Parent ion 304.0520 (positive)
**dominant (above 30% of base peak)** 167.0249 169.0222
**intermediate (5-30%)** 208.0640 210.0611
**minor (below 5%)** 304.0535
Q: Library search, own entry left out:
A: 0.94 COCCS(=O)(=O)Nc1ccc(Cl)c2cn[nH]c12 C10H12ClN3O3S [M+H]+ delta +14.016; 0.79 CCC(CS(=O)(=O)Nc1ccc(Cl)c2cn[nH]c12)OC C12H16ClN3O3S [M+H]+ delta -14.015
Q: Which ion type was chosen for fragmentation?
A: [M+H]+
Q: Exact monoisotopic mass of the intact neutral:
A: 303.0444
Q: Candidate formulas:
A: C11H14ClN3O3S (+0.9 ppm), C8H12ClF2N3O5 (+4.5 ppm), C11H17Cl2F2NS (+6.7 ppm), C15H5F4N3 (+9.1 ppm), C7H18N3O4PS2 (-9.6 ppm); 57 CHNOPSFCl formulas within 10 ppm
Q: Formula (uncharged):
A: C11H14ClN3O3S
Q: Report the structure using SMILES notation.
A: COC(C)CS(=O)(=O)Nc1cc(Cl)cc2cn[nH]c12
Q: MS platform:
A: Bruker timsTOF Pro 2
Q: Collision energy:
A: 20 eV
Q: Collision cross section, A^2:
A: 164.8
